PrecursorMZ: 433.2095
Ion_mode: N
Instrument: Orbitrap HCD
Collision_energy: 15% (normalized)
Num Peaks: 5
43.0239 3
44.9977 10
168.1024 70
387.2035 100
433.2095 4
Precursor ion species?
[M+HCOO]-
Deduce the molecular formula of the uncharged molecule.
C20H28N4O4
Report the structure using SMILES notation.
O=C(NCC1(O)CCCCCC1)Nc1ccc2nc(N3CCOCC3)oc2c1
